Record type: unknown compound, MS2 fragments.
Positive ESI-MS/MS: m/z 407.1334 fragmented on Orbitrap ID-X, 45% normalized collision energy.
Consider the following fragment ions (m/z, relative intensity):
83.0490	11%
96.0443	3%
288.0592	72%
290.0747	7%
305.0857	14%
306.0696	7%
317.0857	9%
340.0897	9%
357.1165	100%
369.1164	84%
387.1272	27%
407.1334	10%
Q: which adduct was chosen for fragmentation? [M+H]+. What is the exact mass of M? 406.1264. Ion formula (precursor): C22H20FN4OS+. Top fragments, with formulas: 387.1272 C22H19N4OS+; 369.1164 C22H17N4S+; 357.1165 C21H17N4S+; 305.0857 C17H13N4S+; 288.0592 C17H10N3S+. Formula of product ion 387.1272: C22H19N4OS+. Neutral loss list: FH (hydrogen fluoride) to 387.1272. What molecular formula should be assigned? C22H19FN4OS. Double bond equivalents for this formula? 15. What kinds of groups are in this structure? alcohol; aniline nitrogen; benzene ring; pyridine; pyrrolidine; thiophene; pyrimidine. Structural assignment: OCC1(F)CCN(c2nc(-c3ccccn3)nc3scc(-c4ccccc4)c23)C1.
